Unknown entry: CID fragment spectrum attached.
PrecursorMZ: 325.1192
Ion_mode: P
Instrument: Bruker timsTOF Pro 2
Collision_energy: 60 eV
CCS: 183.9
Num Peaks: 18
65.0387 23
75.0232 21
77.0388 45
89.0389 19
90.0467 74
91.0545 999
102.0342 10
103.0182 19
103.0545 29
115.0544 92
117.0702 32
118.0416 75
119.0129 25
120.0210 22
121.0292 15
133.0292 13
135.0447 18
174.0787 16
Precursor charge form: [M+H]+. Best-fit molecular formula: C18H16N2O4. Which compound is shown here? methyl 4-[(5-benzyl-1,3,4-oxadiazol-2-yl)methoxy]benzoate. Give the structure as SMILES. COC(=O)c1ccc(OCc2nnc(Cc3ccccc3)o2)cc1.
